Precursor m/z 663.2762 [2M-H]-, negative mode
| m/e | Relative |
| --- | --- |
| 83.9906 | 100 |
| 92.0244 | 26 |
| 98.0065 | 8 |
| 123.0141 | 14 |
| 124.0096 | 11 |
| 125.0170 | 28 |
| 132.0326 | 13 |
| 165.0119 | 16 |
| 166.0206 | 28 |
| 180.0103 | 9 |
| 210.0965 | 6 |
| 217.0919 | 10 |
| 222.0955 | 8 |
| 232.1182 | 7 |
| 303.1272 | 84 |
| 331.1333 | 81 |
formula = C15H20N6OS
precursor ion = C30H39N12O2S2-
fragments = 331.1333 C15H19N6OS-, 125.0170 C5H5N2S-, 83.9906 C3H2NS-
rdbe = 9
groups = amide, thiazole
smiles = CC(C)=CC1C(C(=O)NCc2nc(-c3nn[nH]n3)cs2)C1(C)C
instrument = Bruker timsTOF Pro 2
collision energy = 60 eV
ccs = 274.6
